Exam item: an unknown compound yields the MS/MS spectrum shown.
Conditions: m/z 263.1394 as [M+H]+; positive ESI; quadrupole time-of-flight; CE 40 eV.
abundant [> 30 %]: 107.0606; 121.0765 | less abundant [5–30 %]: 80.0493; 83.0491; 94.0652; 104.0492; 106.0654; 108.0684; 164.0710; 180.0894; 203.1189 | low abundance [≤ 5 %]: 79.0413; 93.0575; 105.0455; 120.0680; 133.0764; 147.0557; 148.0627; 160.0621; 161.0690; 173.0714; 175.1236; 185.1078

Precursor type [M+H]+; M(neutral) = 263.1394 - 1.0073 = 262.1321 Da.
Accurate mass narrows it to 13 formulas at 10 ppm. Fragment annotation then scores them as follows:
C14H18N2O3 +1.5 ppm, 99%
C8H19N6O2P +5.4 ppm, 93%
C7H15FN8O2 +7.3 ppm, 96%
Formula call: C14H18N2O3 | +1.5 ppm | RDBE 7
MS2 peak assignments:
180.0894 C9H12N2O2+, loss of C5H7O
121.0765 C7H9N2+, loss of C7H10O3
108.0684 C6H8N2+, loss of C8H11O3
107.0606 C6H7N2+, loss of C8H12O3
94.0652 C6H8N+, loss of C8H11NO3
Cleavage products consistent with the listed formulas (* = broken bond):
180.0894 *NC(CC(=O)OC)c1ccncc1
121.0765 *CC(N*)c1ccncc1
108.0684 *NC(*)c1ccncc1
107.0606 *NC(*)c1ccncc1
The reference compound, COC(=O)CC(NC(=O)C1CC1C)c1ccncc1, has the formula C14H18N2O3.
